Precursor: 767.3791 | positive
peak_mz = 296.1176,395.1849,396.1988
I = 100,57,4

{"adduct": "[2M+Na]+", "formula": "C20H25FN4O2", "fragments": "395.1849 C20H25FN4NaO2+", "instrument": "Bruker timsTOF Pro 2", "collision_energy": "60 eV", "ccs": "267.3"}
